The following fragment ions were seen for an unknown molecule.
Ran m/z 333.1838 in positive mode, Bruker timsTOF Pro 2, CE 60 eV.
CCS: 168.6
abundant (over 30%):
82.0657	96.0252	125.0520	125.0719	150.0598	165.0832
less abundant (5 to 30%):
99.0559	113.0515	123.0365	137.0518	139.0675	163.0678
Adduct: [M+H]+. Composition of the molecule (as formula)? C16H21FN6O. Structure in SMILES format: O=C(NCCCn1ccnc1)NC1CCN(c2ncccc2F)C1.
